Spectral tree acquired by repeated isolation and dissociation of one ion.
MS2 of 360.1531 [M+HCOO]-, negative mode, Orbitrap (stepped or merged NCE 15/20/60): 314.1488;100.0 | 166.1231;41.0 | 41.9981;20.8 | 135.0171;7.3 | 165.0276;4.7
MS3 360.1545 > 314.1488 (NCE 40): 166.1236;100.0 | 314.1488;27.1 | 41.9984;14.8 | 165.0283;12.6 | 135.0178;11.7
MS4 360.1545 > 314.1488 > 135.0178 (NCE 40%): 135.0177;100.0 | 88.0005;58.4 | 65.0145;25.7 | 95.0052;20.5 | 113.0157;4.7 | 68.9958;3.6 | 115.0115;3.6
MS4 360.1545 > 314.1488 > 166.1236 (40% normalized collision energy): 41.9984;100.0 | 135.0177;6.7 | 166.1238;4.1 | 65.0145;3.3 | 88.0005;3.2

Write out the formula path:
C16H21F3N3O3- -(CH2O2)-> C15H19F3N3O- -(C11H17NO)-> C4H2F3N2-
C16H21F3N3O3- -(CH2O2)-> C15H19F3N3O- -(C5H3F3N2)-> C10H16NO-
Q: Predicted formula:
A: C15H20F3N3O
Q: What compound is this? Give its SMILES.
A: O=C(NCc1ncc(C(F)(F)F)[nH]1)C1CC1C1CCCCC1
